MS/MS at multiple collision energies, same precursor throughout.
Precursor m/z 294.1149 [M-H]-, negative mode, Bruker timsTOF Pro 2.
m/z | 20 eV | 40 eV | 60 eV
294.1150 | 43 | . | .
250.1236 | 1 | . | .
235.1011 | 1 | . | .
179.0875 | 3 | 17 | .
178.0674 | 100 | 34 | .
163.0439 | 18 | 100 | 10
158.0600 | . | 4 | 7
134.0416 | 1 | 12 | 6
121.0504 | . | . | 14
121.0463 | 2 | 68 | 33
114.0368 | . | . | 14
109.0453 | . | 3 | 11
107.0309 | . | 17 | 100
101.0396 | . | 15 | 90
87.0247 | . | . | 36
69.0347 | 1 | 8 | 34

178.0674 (C10H9FNO-) rules the low-energy spectrum, and 107.0309 (C7H4F-) rules the high-energy one.
Question: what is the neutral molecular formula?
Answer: C15H18FNO4
Question: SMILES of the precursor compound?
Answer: C(=O)(c1ccc(F)c(COCC2CC2)c1)N(C)CC(=O)O
